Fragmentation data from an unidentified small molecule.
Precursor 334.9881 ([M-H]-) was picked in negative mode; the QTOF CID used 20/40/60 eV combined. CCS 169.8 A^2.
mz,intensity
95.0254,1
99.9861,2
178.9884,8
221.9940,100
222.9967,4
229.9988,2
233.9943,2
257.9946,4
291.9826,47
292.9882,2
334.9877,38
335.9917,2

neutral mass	335.9947
precursor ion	C12H7ClF3N2O2S-
fragments	221.9940 C8H4ClF3NO-, 178.9884 C7H3ClF3-
formula	C12H8ClF3N2O2S
rdbe	8
groups	amide, benzene ring, thiazole, trifluoromethyl, aryl chloride
smiles	c1cc(C(=O)NCc2csc(=O)[nH]2)c(C(F)(F)F)cc1Cl
